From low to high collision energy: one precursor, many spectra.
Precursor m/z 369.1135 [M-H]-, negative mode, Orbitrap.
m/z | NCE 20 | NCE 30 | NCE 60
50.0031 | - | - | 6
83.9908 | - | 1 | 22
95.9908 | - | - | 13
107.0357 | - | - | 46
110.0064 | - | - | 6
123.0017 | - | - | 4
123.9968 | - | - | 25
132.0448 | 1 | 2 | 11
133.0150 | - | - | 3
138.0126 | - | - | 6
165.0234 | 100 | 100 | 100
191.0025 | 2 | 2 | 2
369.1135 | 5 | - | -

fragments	165.0234 C6H5N4S-, 132.0448 C8H6NO-, 107.0357 C4H3N4-, 83.9908 C3H2NS-
formula	C17H18N6O2S
smiles	C(=O)(Nc1ccccc1CC(=O)N(C)C)Nc1cn[nH]c1-c1nccs1
name	N,N-dimethyl-2-[2-({[3-(1,3-thiazol-2-yl)-1H-pyrazol-4-yl]carbamoyl}amino)phenyl]acetamide
